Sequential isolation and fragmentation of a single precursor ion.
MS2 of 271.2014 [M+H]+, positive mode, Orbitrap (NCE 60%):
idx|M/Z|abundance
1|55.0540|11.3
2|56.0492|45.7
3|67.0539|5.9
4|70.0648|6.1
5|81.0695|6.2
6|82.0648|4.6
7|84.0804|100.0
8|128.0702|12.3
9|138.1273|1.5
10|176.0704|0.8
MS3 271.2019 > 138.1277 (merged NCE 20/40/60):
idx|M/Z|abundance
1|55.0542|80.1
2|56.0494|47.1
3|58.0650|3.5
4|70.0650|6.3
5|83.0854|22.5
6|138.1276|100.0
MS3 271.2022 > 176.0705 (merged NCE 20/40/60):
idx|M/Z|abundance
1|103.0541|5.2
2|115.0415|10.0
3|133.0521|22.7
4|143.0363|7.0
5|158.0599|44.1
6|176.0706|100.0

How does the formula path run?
C14H27N2O3+ -(C5H11NO3)-> C9H16N+
- Top-ranked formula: C14H26N2O3
- Assigned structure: C1(O)CCCC1CNC1CCN(C(=O)OCC)CC1
